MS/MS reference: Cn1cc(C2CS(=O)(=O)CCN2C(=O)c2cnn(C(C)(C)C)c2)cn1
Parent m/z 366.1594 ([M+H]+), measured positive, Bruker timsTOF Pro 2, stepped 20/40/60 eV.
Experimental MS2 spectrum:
366.1603 46 C16H24N5O3S+
312.0950 5
310.0974 67 C12H16N5O3S+
216.0808 19
199.0540 2
151.0873 2 C8H11N2O+
138.0666 2 C6H8N3O+
134.0276 2 C4H8NO2S+
109.0764 13 C6H9N2+
95.0244 100 C4H3N2O+
83.0607 6 C4H7N2+
